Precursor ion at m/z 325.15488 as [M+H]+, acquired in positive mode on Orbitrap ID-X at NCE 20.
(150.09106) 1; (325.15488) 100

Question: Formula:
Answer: C19H20N2O3
Question: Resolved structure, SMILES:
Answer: O1CCN(C(=O)c2cc(=O)[nH]c3c2CCCC3)Cc2ccccc21
